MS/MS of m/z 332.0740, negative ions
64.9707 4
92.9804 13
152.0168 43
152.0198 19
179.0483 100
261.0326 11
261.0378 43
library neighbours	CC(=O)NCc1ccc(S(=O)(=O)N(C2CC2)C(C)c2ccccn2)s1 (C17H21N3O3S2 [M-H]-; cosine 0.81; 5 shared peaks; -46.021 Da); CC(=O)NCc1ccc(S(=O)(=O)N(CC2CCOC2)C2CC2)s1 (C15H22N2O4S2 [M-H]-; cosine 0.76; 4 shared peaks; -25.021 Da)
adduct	[M-H]-
candidate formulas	C12H19N3O4S2 (-1.3 ppm), C8H21ClN5O3PS (+6.5 ppm), C9H14F3N3O7 (+8.7 ppm); 76 CHNOPSFCl formulas within 10 ppm
formula	C12H19N3O4S2
rdbe	5
groups	amide; sulfonamide; thiophene
smiles	CC(=O)NCc1ccc(S(=O)(=O)N(C)CC(=O)N(C)C)s1
instrument	Bruker timsTOF Pro 2
collision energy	stepped 20/60 eV
ccs	169.9
